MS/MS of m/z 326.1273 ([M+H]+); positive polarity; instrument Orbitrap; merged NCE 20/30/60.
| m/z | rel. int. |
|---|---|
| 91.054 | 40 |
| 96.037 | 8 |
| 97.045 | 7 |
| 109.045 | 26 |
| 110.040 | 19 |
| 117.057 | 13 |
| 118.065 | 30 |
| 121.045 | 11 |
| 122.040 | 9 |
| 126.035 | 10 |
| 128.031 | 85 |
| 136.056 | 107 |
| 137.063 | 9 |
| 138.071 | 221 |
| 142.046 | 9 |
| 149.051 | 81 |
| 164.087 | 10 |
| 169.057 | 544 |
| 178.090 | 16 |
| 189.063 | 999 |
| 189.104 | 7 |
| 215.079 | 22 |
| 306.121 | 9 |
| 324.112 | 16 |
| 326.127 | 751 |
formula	C16H15F4N3
smiles	c1cc(F)ccc1N1CCN(c2ncccc2C(F)(F)F)CC1
name	1-(4-fluorophenyl)-4-[3-(trifluoromethyl)pyridin-2-yl]piperazine
